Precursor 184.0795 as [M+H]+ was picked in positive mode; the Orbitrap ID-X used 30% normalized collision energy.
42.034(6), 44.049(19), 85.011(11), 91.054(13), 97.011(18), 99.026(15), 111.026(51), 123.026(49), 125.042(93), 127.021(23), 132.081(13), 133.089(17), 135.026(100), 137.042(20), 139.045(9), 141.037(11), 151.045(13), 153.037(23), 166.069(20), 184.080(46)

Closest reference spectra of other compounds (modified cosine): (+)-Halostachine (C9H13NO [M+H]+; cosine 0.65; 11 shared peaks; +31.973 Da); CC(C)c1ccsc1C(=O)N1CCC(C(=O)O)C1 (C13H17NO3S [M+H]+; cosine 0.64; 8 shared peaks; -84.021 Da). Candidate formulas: C9H13NOS (+2.4 ppm), C6H14FNO2S (-3.8 ppm). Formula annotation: C9H13NOS. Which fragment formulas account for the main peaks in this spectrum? 153.037 C8H9OS+; 135.026 C8H7S+; 125.042 C7H9S+; 123.026 C7H7S+; 111.026 C6H7S+. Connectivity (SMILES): CNCC1OCCc2ccsc21. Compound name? Ulotaront.
